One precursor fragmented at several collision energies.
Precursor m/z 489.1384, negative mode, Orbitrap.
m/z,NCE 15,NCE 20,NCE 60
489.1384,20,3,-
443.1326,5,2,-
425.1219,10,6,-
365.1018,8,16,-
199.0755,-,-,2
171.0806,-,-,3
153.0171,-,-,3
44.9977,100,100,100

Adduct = [M+HCOO]-
Formula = C24H25FO5S
Class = Carbohydrates and carbohydrate conjugates
Name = Canagliflozin
Smiles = Cc1ccc(C2OC(CO)C(O)C(O)C2O)cc1Cc1ccc(-c2ccc(F)cc2)s1
